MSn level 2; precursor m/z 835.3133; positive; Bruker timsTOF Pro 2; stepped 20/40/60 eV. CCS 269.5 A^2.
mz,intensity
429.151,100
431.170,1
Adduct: [2M+Na]+
Formula: C20H21F3N4O2
